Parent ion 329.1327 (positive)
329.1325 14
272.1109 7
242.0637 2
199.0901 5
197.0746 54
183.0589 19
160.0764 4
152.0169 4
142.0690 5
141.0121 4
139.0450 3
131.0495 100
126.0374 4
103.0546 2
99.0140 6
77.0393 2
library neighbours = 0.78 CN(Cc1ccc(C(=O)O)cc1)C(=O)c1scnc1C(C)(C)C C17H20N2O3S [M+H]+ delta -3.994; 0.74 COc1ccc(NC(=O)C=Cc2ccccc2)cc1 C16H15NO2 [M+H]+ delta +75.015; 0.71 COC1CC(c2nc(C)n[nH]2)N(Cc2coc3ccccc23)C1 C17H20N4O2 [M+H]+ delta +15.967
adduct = [M+H]+
candidate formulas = C18H20N2O2S (+2.7 ppm), C15H18F2N2O4 (+6.0 ppm), C10H17ClN10O (-6.4 ppm), C10H19ClF2N6O2 (+8.6 ppm), C18H17FN2O3 (+9.5 ppm); 62 CHNOPSFCl formulas within 10 ppm
formula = C18H20N2O2S
smiles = CN(Cc1cc2ccccc2o1)C(=O)c1scnc1C(C)(C)C
instrument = Bruker timsTOF Pro 2
collision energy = 40 eV
ccs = 179.1
